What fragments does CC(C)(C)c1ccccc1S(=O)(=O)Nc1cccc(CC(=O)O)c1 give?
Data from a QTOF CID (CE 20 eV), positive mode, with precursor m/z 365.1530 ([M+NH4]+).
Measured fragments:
>30%: 151.063	330.116	106.066 | 5-30%: 302.121	348.127	274.054 | <5%: 332.117
CCS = 186.8
